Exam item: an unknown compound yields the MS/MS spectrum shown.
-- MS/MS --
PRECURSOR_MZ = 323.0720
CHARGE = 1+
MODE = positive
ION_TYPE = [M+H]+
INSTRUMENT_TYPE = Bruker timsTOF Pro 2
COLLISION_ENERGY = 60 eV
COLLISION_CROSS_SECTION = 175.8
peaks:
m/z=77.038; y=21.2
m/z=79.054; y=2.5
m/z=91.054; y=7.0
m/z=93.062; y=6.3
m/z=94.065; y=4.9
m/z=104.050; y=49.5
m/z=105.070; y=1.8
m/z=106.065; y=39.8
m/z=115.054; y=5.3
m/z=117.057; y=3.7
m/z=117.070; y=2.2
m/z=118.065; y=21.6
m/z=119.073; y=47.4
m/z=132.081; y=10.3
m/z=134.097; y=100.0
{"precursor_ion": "C16H17Cl2N2O+", "fragments": "134.097 C9H12N+; 119.073 C8H9N+; 104.050 C7H6N+", "formula": "C16H16Cl2N2O", "smiles": "c1(N(C)C(C)C(=O)Nc2ccc(Cl)cc2Cl)ccccc1"}
